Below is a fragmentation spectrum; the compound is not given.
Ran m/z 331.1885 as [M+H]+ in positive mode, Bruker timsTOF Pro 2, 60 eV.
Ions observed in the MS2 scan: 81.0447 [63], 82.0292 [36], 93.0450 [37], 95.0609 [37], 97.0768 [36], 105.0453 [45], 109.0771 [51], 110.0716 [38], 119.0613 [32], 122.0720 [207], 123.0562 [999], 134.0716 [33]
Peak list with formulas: 123.0562 C6H7N2O+; 122.0720 C6H8N3+; 110.0716 C5H8N3+; 109.0771 C6H9N2+; 105.0453 C6H5N2+; 95.0609 C5H7N2+; 93.0450 C5H5N2+; 81.0447 C4H5N2+. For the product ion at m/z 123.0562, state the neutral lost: C10H16N4O. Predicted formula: C16H22N6O2. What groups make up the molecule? amide, lactam, pyrazole. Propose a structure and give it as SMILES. CCn1nccc1C1NC(=O)CCC1NC(=O)c1cc(C)nn1C. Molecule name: N-[2-(1-ethyl-1H-pyrazol-5-yl)-6-oxopiperidin-3-yl]-1,3-dimethyl-1H-pyrazole-5-carboxamide.
